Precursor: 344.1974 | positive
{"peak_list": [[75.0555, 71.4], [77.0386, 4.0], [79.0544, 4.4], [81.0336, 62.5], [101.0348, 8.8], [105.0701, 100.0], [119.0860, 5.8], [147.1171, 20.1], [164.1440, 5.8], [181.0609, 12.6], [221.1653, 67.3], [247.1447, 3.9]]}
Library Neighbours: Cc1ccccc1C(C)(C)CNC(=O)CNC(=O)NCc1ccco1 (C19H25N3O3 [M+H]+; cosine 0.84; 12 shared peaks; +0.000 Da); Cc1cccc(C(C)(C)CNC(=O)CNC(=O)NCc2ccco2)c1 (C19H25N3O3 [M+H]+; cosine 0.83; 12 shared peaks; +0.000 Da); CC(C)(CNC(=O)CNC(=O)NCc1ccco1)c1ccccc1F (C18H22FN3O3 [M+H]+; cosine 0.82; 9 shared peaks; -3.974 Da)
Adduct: [M+H]+
Formula: C19H25N3O3
Rdbe: 9
Smiles: Cc1ccccc1CC(C)(C)NC(=O)CNC(=O)NCc1ccco1
Name: 2-({[(furan-2-yl)methyl]carbamoyl}amino)-N-[2-methyl-1-(2-methylphenyl)propan-2-yl]acetamide
Instrument: Bruker timsTOF Pro 2
Collision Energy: stepped 20/40/60 eV
Ccs: 185.7
